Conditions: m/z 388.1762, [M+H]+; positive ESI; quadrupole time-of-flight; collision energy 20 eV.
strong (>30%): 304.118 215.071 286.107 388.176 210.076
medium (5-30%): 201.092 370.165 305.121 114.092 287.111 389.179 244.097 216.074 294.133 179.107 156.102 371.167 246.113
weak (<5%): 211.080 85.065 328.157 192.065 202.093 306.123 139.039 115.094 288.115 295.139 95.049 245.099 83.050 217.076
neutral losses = H2O (water) to 370.165
formula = C21H25NO6
groups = carboxylic acid; amide; benzene ring; furan
smiles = Cc1oc(C(=O)N(CCC(=O)O)C2CCOCC2)cc1COc1ccccc1
